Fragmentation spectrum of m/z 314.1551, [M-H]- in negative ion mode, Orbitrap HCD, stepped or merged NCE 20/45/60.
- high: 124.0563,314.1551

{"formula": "C19H22FNO2", "smiles": "COc1ccc(CCCC(=O)Nc2cccc(F)c2C)c(C)c1", "name": "N-(3-fluoro-2-methylphenyl)-4-(4-methoxy-2-methylphenyl)butanamide"}
